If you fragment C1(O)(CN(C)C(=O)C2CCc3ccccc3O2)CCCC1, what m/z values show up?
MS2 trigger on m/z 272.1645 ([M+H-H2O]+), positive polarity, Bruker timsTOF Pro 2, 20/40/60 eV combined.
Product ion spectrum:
# tall (over 30%)
105.071 [C8H9+]	112.113 [C7H14N+]	133.066 [C9H9O+]	272.165 [C17H22NO2+]
# medium (5 to 30%)
77.040 [C6H5+]	79.055 [C6H7+]	81.071 [C6H9+]	103.055 [C8H7+]	107.050 [C7H7O+]	166.124 [C10H16NO+]	192.102 [C11H14NO2+]
# short (up to 5%)
86.061 [C4H8NO+]	115.055 [C9H7+]
